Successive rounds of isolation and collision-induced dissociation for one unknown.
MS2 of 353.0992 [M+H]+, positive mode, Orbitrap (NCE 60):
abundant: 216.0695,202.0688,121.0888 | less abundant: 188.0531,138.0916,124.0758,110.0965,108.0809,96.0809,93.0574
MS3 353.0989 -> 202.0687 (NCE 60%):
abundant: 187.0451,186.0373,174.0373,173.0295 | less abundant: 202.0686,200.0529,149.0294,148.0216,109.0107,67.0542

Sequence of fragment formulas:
C16H21N2O3S2+ -(C4H9NO3S)-> C12H12NS+
FORMULA	C16H20N2O3S2
SMILES	O=S1(=O)CC(O)C(N2CCC(c3nc4ccccc4s3)CC2)C1
NAME	4-(4-(1,3-Benzothiazol-2-yl)-1-piperidinyl)tetrahydro-3-thiophenol 1,1-dioxide
